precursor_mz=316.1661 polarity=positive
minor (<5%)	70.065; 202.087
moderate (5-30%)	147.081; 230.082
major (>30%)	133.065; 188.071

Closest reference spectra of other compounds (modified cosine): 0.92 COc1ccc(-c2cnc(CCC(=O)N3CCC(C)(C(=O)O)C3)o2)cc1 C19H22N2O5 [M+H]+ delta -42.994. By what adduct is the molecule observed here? [M+H]+. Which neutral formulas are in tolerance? C10H21N9OS (-0.5 ppm), C17H21N3O3 (+1.7 ppm), C10H26FN5OS2 (+8.1 ppm); 34 CHNOPSFCl formulas within 10 ppm. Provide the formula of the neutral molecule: C17H21N3O3. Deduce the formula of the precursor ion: C17H22N3O3+. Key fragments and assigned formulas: 230.082 C13H12NO3+; 188.071 C11H10NO2+. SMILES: COc1ccc(-c2cnc(CCC(=O)N3CCC(N)C3)o2)cc1. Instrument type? Bruker timsTOF Pro 2. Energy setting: 40 eV. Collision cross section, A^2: 180.8.
